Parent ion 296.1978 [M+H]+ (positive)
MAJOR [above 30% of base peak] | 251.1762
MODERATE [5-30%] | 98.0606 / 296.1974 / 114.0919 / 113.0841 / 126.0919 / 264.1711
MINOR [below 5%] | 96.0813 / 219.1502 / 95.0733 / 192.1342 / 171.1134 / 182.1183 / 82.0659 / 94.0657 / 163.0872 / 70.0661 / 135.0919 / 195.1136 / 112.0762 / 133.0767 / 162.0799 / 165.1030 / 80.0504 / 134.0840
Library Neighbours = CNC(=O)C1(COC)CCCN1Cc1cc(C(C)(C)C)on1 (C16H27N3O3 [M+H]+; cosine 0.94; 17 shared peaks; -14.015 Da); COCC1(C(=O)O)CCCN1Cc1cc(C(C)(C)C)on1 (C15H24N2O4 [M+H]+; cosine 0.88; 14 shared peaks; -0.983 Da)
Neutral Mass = 295.1896
Candidate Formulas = C12H26FN3O4 (-0.7 ppm), C8H25N9OS (+0.8 ppm), C15H25N3O3 (+3.2 ppm), C12H29N3O3S (-8.3 ppm); 14 CHNOPSFCl formulas within 10 ppm
Formula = C15H25N3O3
Fragments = 251.1762 C14H23N2O2+, 114.0919 C6H12NO+, 98.0606 C5H8NO+
Smiles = COCC1(C(N)=O)CCCN1Cc1cc(C(C)(C)C)on1
Name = 1-[(5-tert-butyl-1,2-oxazol-3-yl)methyl]-2-(methoxymethyl)pyrrolidine-2-carboxamide
Instrument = Bruker timsTOF Pro 2
Collision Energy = 20/40/60 eV combined
